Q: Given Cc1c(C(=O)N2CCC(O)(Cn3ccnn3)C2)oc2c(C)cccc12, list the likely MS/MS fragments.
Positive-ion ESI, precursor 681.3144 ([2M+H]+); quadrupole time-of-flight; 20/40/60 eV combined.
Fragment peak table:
{"x": [173.060,195.088,242.119,313.156,341.162], "intensity": [0.45,0.15,0.02,0.03,1.00]}
